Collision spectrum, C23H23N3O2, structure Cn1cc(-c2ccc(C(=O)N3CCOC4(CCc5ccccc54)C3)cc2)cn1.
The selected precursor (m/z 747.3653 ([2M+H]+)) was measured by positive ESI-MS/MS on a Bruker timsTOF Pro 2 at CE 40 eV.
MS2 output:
374.1870:999[C23H24N3O2+] 185.0717:138[C11H9N2O+] 246.1219:30[C13H16N3O2+]
Collision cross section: 276.3
